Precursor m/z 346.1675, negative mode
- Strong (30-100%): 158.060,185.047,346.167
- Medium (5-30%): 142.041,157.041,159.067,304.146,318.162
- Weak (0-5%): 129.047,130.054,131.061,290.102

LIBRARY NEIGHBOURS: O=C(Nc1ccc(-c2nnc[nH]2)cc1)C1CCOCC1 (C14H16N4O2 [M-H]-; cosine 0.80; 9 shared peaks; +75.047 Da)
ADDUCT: [M-H]-
NEUTRAL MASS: 347.1746
FORMULA: C20H21N5O
FRAGMENTS: 185.047 C9H5N4O-, 159.067 C8H7N4-, 158.060 C10H8NO-
SMILES: O=C(Nc1ccc(-c2nnc[nH]2)cc1)c1ccc(N2CCCCC2)cc1
NAME: 4-(piperidin-1-yl)-N-[4-(4H-1,2,4-triazol-3-yl)phenyl]benzamide
INSTRUMENT: Bruker timsTOF Pro 2
COLLISION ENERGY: 40 eV
CCS: 197.3
